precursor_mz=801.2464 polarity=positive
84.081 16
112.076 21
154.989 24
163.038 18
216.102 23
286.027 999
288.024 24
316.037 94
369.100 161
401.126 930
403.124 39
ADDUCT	[2M+H]+
FORMULA	C21H21ClN2O4
FRAGMENTS	401.126 C21H22ClN2O4+, 369.100 C20H18ClN2O3+, 286.027 C15H9ClNO3+
SMILES	COC(=O)c1cccc(C(=O)Nc2ccc(C(=O)N3CCCCC3)c(Cl)c2)c1
NAME	methyl 3-{[3-chloro-4-(piperidine-1-carbonyl)phenyl]carbamoyl}benzoate
INSTRUMENT	Bruker timsTOF Pro 2
COLLISION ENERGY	60 eV
CCS	282.1
